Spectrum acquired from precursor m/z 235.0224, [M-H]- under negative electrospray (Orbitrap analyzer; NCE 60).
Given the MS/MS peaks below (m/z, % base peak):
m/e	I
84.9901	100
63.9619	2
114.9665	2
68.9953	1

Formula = C9H7F3O4
Smiles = O=C(O)C(O)c1cccc(OC(F)(F)F)c1
